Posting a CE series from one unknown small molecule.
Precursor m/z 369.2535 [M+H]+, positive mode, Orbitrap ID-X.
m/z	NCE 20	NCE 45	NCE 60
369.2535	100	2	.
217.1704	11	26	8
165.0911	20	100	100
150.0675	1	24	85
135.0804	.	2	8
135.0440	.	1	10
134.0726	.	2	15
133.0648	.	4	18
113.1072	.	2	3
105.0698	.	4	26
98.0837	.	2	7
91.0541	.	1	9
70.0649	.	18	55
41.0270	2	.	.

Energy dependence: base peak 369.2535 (C23H33N2O2+) at low CE -> 165.0911 (C10H13O2+) at high CE.
- Note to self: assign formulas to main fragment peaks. 217.1704 C14H21N2+; 165.0911 C10H13O2+; 150.0675 C9H10O2+; 134.0726 C9H10O+; 133.0648 C9H9O+; 105.0698 C8H9+; 70.0649 C4H8N+
- Deduce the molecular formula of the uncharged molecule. C23H32N2O2
- What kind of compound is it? Benzenoids > Benzene and substituted derivatives > Phenylpropylamines
- Molecular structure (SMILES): c1(CCN2CCN(CCCc3ccccc3)CC2)ccc(OC)c(OC)c1
- Identify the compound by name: Cutamesine
